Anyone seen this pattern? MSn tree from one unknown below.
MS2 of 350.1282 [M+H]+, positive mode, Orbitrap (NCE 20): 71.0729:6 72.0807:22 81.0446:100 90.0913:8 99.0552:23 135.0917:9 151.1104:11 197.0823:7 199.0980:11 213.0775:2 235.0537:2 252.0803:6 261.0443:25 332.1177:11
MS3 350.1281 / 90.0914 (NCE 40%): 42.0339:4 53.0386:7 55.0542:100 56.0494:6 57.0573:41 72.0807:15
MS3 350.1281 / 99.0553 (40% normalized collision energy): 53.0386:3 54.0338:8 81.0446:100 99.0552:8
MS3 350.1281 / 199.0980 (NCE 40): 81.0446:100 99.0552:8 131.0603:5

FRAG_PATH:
C15H20N5O3S+, minus C11H8N4O2S gives C4H12NO+
C15H20N5O3S+, minus C4H9NO3S gives C11H11N4+
formula	C15H19N5O3S
smiles	CC(C)(O)CNS(=O)(=O)c1ccc(C#N)cc1NCc1ccn[nH]1
